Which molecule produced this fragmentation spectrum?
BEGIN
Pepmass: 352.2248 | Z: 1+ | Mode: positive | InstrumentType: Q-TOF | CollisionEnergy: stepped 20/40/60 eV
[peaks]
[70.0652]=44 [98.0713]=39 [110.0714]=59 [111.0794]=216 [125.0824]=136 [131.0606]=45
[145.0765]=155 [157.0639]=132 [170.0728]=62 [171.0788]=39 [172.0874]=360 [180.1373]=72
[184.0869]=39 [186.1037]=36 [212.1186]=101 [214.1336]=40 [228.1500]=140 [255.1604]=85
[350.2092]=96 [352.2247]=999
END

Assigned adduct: [M+H]+. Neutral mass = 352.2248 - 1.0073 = 351.2175 Da.
Tolerance 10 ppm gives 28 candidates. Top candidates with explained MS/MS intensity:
C19H25N7 +1.1 ppm, 97%
C16H26FN7O -2.2 ppm, 88%
C16H29N7S -8.5 ppm, 80%
C19H30FN3S +8.8 ppm, 69%
With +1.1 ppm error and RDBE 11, C19H25N7 fits the fragments better than the alternatives.
Annotated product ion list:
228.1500 C14H18N3+, loss of C5H8N4
172.0874 C10H10N3+, loss of C9H16N4
145.0765 C9H9N2+, loss of C10H17N5
125.0824 C5H9N4+, loss of C14H17N3
111.0794 C5H9N3+, loss of C14H17N4
Q: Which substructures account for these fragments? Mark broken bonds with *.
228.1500 *Cc1cnn(-c2ccncc2)c1CC(C)(C)C*
172.0874 *Cc1cnn(-c2ccncc2)c1C*
125.0824 *N(*)Cc1n[nH]c(CC)n1
111.0794 *Cc1n[nH]c(CC)n1
Verdict: CCc1nc(CN2Cc3cnn(-c4ccncc4)c3CC(C)(C)C2)n[nH]1 (formula C19H25N7).
